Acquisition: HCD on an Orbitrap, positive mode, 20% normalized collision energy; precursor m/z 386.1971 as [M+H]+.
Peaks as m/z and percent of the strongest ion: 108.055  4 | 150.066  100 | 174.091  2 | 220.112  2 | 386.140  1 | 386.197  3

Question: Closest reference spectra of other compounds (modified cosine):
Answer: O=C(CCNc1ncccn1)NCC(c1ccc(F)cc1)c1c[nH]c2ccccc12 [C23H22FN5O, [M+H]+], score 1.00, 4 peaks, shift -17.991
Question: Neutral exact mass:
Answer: 385.1903
Question: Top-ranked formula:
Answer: C23H23N5O
Question: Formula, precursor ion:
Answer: C23H24N5O+
Question: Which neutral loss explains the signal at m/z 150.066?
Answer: C16H16N2
Question: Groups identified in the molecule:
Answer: amide; benzene ring; indole; pyrimidine
Question: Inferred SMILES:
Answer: O=C(CCNc1ncccn1)NCC(c1ccccc1)c1c[nH]c2ccccc12
